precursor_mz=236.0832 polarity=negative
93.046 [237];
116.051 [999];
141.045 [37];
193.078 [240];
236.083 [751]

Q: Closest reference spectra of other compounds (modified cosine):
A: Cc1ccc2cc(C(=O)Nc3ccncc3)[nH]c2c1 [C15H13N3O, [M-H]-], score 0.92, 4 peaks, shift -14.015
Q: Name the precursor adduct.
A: [M-H]-
Q: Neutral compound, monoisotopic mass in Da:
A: 237.0902
Q: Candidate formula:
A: C14H11N3O
Q: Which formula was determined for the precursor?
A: C14H10N3O-
Q: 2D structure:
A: O=C(Nc1ccncc1)c1cc2ccccc2[nH]1
Q: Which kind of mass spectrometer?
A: Bruker timsTOF Pro 2
Q: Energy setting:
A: 20/40/60 eV combined
Q: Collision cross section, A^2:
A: 152.4
